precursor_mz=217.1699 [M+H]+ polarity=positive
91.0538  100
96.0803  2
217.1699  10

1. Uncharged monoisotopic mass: 216.1626
2. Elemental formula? C14H20N2
3. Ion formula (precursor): C14H21N2+
4. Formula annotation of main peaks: 91.0538 C7H7+
5. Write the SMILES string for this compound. c1ccc(CN2CCC3(CC2)CNC3)cc1
6. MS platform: Orbitrap ID-X
7. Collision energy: NCE 45
